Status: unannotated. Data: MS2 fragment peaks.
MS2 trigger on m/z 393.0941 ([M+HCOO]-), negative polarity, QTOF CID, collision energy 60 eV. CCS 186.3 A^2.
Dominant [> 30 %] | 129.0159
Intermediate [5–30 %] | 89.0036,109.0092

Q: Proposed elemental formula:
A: C14H18F2N2O4S
Q: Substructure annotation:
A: urea, benzene ring, pyrrolidine, aryl fluoride
Q: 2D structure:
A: CS(=O)(=O)C1CCN(C(=O)NCCOc2ccc(F)cc2F)C1
